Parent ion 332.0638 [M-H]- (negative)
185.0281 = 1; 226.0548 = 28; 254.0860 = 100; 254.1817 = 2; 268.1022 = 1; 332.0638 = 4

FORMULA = C13H19NO5S2
FRAGMENTS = 254.0860 C12H16NO3S-, 226.0548 C10H12NO3S-
SMILES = O=S(=O)(NC1CS(=O)(=O)C1(C)C)c1ccc(OC)cc1C
INSTRUMENT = Bruker timsTOF Pro 2
COLLISION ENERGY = 20 eV
CCS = 173.5
